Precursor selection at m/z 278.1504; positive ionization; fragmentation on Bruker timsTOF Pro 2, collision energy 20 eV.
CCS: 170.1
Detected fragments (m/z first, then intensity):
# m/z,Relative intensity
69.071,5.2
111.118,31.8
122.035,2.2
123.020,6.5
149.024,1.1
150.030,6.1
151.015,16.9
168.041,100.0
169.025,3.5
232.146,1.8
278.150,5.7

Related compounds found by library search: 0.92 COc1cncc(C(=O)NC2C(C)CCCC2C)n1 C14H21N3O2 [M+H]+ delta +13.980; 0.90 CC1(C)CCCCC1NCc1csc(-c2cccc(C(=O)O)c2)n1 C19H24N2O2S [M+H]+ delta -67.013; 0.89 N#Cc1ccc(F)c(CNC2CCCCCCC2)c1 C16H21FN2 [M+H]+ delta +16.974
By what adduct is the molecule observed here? [M+H]+
What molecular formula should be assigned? C14H19N3O3
Unsaturation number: 7
Identify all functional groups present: carboxylic acid; amide
Enter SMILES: CC(NC(=O)c1cnc(C(=O)O)cn1)C1CCCCC1
